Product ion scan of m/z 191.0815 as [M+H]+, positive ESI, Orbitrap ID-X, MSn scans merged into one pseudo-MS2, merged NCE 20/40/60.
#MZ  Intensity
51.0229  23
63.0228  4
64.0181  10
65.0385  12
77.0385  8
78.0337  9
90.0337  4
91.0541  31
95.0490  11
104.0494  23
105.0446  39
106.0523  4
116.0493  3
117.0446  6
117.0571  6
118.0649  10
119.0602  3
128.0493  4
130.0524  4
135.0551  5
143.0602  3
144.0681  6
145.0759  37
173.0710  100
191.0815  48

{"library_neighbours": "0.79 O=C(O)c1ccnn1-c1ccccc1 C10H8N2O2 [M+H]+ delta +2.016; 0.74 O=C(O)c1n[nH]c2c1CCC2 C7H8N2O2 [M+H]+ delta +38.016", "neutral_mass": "190.0742", "formula": "C10H10N2O2", "neutral_losses": "H2O (water) to 173.0710; CH2O2 (formic acid (or H2O + CO)) to 145.0759", "rdbe": "7", "smiles": "n12ccc(C(=O)O)c1nc(C)cc2C", "name": "2,4-dimethylpyrrolo[1,2-a]pyrimidine-8-carboxylic acid"}
